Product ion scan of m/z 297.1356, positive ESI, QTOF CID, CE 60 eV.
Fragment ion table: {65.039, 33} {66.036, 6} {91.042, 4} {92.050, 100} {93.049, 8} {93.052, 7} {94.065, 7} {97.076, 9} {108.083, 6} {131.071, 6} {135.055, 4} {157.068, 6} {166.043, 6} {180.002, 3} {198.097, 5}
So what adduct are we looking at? [M+H-H2O]+
Which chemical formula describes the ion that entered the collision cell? C16H17N4O2+
Deduce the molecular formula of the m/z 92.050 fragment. C6H6N+
What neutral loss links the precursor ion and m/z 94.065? C10H9N3O2
Which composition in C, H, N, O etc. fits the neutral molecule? C16H18N4O3
Contained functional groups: amide; methoxy; pyridine
What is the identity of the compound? 2-[1-(2-methoxypyridin-3-yl)-N-methylformamido]-N-(6-methylpyridin-2-yl)acetamide
Can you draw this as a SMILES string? COc1ncccc1C(=O)N(C)CC(=O)Nc1cccc(C)n1
